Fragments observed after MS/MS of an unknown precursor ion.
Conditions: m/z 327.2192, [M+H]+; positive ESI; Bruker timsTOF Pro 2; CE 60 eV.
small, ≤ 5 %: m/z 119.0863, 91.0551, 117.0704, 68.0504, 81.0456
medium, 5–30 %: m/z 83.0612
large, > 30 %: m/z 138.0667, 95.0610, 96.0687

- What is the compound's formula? C19H26N4O
- Can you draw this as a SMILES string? CCc1ccc(C2CCCN(C(=O)NCc3cncn3C)C2)cc1
